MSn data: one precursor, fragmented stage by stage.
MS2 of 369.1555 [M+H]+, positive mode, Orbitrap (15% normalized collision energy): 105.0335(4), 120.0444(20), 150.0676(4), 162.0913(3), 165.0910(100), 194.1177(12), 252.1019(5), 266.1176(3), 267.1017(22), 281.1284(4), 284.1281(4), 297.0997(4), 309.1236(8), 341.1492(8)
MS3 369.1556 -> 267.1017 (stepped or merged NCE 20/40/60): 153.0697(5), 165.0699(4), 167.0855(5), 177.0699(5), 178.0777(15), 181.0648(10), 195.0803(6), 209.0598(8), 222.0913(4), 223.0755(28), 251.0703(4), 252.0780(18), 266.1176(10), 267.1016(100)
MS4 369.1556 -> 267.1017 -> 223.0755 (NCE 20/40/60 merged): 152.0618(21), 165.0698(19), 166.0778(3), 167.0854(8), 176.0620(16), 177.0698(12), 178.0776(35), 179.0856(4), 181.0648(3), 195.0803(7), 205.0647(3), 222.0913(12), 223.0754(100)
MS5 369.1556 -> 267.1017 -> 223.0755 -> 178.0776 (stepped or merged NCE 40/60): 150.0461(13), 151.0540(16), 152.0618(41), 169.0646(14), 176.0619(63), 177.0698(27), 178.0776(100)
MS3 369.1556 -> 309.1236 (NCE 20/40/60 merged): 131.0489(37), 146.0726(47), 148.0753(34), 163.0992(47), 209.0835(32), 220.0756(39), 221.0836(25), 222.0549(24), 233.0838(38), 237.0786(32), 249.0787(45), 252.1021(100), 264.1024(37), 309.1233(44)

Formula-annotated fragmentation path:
C19H21N4O4+ -(CH4N2O)-> C18H17N2O3+
FORMULA	C19H20N4O4
SMILES	COc1ccc(CCNC(=O)Cn2nnc3ccccc3c2=O)cc1OC
